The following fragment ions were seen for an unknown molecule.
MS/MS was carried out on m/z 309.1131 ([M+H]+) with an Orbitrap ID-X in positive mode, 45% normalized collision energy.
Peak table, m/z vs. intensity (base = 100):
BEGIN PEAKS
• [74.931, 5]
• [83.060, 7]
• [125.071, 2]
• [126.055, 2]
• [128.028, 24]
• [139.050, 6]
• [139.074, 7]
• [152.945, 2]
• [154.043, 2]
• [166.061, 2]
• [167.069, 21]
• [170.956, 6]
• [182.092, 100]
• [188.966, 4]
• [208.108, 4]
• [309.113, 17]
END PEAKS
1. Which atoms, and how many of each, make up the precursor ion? C12H17N6O2S+
2. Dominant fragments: 182.092 C8H12N3O2+; 167.069 C7H9N3O2+; 128.028 C4H6N3S+
3. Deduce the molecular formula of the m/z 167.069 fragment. C7H9N3O2+
4. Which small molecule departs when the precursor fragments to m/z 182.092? C4H5N3S
5. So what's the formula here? C12H16N6O2S
6. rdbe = 8
7. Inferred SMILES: COc1cc(OC)nc(N2CCN(c3cnsn3)CC2)n1
